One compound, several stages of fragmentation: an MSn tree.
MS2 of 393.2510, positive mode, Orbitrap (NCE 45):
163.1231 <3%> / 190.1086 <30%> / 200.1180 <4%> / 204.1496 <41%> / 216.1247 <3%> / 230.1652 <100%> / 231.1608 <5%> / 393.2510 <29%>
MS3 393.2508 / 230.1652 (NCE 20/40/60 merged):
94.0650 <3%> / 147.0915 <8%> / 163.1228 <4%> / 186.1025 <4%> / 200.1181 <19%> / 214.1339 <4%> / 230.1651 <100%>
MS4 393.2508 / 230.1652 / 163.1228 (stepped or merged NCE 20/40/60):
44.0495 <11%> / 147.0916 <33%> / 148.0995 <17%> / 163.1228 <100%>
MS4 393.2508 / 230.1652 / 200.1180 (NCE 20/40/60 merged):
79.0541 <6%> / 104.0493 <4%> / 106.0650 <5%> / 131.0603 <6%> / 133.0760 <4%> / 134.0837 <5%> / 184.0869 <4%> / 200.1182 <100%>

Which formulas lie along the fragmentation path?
C21H29N8+, minus C7H9N5 gives C14H20N3+, minus C4H5N gives C10H15N2+
C21H29N8+, minus C7H9N5 gives C14H20N3+, minus C2H6 gives C12H14N3+
{"adduct": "[M+H]+", "formula": "C21H28N8", "smiles": "CCc1c(C)nc(C2CC2)nc1N1CCN(c2c(C)c(C)nc3ncnn23)CC1"}
